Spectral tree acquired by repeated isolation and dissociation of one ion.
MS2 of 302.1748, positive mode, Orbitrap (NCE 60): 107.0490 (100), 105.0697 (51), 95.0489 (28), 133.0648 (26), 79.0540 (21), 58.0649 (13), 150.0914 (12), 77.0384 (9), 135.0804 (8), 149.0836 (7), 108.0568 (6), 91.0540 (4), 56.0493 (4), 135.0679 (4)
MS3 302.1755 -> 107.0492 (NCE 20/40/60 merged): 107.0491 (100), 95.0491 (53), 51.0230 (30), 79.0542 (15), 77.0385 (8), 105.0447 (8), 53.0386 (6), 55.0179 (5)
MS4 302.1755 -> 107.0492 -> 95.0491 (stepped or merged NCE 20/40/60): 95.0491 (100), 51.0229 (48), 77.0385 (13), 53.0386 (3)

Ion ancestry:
C18H24NO3+ -(C11H17NO2)-> C7H7O+ -(C)-> C6H7O+
1. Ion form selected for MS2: [M+H]+
2. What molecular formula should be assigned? C18H23NO3
3. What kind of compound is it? Phenylpropanes
4. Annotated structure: CC(COc1ccccc1)NC(C)C(O)c1ccc(O)cc1
5. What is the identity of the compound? isoxsuprine
